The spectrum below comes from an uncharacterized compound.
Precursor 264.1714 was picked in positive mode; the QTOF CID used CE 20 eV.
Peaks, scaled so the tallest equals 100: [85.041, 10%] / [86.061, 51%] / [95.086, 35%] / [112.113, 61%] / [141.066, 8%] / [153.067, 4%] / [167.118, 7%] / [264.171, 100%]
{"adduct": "[M+H-H2O]+", "formula": "C14H23N3O3", "smiles": "N(CC1(O)CCCCC1)C(=O)Nc1c(C)noc1CC"}
